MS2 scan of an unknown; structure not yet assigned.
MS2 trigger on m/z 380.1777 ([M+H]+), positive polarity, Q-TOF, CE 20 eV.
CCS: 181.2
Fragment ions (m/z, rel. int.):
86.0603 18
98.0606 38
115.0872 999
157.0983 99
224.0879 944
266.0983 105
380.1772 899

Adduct [M+H]+ -> M = 380.1777 - 1.0073 = 379.1704 Da
formula_candidates=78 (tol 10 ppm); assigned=C22H22FN3O2; error=+2.2 ppm; rdbe=13
So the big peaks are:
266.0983 C17H13FNO+, loss of C5H10N2O
224.0879 C15H11FN+, loss of C7H12N2O2
157.0983 C7H13N2O2+, loss of C15H10FN
115.0872 C5H11N2O+, loss of C17H12FNO
98.0606 C5H8NO+, loss of C17H15FN2O
Final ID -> NC(=O)C1CCN(C(=O)CCc2c(-c3ccc(F)cc3)[nH]c3ccccc23)C1 | C22H22FN3O2
